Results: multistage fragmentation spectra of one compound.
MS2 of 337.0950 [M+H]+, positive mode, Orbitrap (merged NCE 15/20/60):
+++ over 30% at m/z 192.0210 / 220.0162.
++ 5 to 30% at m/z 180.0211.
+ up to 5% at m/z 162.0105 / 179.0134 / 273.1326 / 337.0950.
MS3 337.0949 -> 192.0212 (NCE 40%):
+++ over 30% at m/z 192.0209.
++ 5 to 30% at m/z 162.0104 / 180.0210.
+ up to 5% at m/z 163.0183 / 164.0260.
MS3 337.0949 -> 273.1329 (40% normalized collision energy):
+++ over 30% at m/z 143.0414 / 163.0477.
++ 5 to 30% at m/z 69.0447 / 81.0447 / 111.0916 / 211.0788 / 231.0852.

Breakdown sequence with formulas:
C16H18ClN2O4+ -(C6H11NO3)-> C10H7ClNO+
1. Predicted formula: C16H17ClN2O4
2. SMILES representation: c1(Cl)ccc(OCC(=O)NCCCCC(=O)O)c2ncccc12
